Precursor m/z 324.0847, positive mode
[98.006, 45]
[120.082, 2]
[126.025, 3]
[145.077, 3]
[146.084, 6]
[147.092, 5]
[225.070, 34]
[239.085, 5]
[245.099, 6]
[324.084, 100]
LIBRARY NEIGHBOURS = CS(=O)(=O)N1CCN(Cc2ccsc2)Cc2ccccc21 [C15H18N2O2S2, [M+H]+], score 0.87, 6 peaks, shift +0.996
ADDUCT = [M+H]+
FORMULA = C14H17N3O2S2
FRAGMENTS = 225.070 C10H13N2O2S+, 146.084 C9H10N2+, 98.006 C4H4NS+
GROUPS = tertiary amine, aniline nitrogen, sulfonamide, benzene ring, thiazole
SMILES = O=S(C)(=O)N1CCN(Cc2cncs2)Cc2ccccc21
INSTRUMENT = Bruker timsTOF Pro 2
COLLISION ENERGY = 20 eV
